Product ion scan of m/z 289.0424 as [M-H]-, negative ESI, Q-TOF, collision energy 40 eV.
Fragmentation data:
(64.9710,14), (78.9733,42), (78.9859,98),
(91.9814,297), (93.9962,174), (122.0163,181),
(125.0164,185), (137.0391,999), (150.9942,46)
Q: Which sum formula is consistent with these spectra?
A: C11H15ClN2O3S
Q: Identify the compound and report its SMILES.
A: CS(=O)(=O)NCCNC(=O)Cc1ccccc1Cl
